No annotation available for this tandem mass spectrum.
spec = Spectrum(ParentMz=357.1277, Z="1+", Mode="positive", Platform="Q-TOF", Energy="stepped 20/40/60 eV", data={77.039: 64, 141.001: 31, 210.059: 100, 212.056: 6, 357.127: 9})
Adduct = [M+H]+
Formula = C19H20N2O3S
Groups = amide, sulfonamide, benzene ring, pyrrolidine
Smiles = O=C(C1CCCN1S(=O)(=O)c1ccccc1)N1CCc2ccccc21
